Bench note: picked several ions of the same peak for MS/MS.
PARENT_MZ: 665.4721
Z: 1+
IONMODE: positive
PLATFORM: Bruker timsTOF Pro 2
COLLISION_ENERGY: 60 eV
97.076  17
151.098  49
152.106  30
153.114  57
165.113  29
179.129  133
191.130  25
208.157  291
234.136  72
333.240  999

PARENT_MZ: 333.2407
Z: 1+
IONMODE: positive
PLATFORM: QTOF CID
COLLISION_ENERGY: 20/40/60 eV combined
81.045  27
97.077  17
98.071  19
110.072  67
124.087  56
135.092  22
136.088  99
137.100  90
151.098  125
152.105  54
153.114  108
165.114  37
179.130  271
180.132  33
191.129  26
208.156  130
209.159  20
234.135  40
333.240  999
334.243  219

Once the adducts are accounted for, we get 332.2324 from 665.4721 as [2M+H]+, 332.2334 from 333.2407 as [M+H]+.
Give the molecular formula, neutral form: C17H28N6O
Major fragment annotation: from the [M+H]+ precursor, 208.156 C10H18N5+, 179.130 C9H15N4+, 153.114 C7H13N4+, 151.098 C7H11N4+, 136.088 C7H10N3+
Can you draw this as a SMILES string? CCc1nnc2n1CCN(C1CN(C(=O)NCC3CCCC3)C1)C2
What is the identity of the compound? N-(cyclopentylmethyl)-3-{3-ethyl-5H,6H,7H,8H-[1,2,4]triazolo[4,3-a]pyrazin-7-yl}azetidine-1-carboxamide
